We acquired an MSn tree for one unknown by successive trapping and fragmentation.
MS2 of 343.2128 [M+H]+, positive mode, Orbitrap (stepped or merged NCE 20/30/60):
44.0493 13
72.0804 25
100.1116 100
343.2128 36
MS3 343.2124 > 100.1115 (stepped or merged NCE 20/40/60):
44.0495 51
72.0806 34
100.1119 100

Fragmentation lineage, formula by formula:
C19H27N4O2+ -(C13H13N3O2)-> C6H14N+
Top-ranked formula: C19H26N4O2
Top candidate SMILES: CCOC(=O)c1c(C)nc2n(CCN(CC)CC)c3ccccc3n12
